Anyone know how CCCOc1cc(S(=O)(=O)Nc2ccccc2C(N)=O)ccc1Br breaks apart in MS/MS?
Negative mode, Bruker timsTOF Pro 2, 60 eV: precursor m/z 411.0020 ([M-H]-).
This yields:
ProductMz, INTENSITY, Ion
78.9192, 1.00, Br-
153.0582, 0.07, 
169.9369, 0.21, C6H3BrO-
195.0552, 0.04, 
210.9648, 0.11, 
260.9782, 0.13, 
285.9723, 0.04, 
303.9825, 0.08, 
